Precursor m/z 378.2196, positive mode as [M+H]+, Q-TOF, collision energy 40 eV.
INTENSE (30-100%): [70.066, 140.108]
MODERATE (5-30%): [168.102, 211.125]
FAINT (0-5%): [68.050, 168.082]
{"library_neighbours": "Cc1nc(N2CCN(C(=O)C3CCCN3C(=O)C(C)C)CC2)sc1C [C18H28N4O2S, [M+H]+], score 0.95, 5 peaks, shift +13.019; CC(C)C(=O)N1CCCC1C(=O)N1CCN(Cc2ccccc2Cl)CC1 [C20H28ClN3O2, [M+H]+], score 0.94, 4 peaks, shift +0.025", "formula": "C20H28FN3O3", "fragments": "168.102 C9H14NO2+, 140.108 C8H14NO+, 70.066 C4H8N+", "smiles": "COc1cc(F)ccc1N1CCN(C(=O)C2CCCN2C(=O)C(C)C)CC1"}
